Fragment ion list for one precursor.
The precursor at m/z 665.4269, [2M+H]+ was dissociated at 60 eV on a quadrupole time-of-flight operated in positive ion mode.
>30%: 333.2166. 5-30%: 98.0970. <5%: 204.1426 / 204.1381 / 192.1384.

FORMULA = C19H28N2O3
SMILES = c1(OC2CCN(C)CC2)ccc(CNC(=O)CC2CCCO2)cc1
